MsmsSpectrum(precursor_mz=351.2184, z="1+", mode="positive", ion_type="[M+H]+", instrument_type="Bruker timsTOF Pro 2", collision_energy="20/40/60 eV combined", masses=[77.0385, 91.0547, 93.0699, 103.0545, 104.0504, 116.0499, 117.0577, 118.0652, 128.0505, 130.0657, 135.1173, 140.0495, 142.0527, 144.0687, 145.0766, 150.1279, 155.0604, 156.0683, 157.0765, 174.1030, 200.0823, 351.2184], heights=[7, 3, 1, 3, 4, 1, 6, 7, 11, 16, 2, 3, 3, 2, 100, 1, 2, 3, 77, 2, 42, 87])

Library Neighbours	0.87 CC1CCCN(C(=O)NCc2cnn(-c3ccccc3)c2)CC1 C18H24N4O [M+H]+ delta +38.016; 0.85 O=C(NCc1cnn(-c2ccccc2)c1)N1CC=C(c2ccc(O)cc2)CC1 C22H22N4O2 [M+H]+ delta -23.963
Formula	C21H26N4O
Fragments	200.0823 C11H10N3O+; 157.0765 C10H9N2+; 145.0766 C9H9N2+
Smiles	O=C(NCc1cnn(-c2ccccc2)c1)NC1CC2CC1C1CCCC21
